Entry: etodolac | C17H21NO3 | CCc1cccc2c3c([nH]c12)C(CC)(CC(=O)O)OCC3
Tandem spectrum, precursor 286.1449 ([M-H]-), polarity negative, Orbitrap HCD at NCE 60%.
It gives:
0-5%	184.1126 [C13H14N-] / 185.0843 [C12H11NO-] / 194.0970 [C14H12N-] / 208.1122 [C15H14N-]
5-30%	196.1123 [C14H14N-] / 210.1284 [C15H16N-] / 229.1101 [C14H15NO2-]
30-100%	197.1203 [C14H15N-] / 212.1438 [C15H18N-]
